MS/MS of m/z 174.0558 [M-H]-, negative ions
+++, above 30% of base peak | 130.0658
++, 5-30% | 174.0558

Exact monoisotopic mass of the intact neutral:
175.0633
What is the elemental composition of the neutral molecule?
C10H9NO2
Assigned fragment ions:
130.0658 C9H8N-
What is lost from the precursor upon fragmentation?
CO2 (carbon dioxide) to 130.0658
Top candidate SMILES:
Cc1ccc2[nH]c(C(=O)O)cc2c1
Putative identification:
5-Methyl-1H-indole-2-carboxylic acid
Instrument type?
Orbitrap ID-X
Which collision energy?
NCE 15
